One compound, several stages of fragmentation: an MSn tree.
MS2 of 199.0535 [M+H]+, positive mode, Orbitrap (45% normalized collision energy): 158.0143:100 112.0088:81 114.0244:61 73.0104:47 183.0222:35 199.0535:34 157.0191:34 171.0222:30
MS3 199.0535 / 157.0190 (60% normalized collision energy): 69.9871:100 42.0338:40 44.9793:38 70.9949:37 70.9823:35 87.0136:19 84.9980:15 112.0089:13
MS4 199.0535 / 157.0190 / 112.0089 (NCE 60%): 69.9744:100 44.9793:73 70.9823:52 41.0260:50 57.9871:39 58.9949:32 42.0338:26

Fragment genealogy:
C8H11N2O2S+, minus C2H4N gives C6H7NO2S+
1. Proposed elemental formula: C8H10N2O2S
2. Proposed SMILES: Cc1nc(NC2CC2)sc1C(=O)O
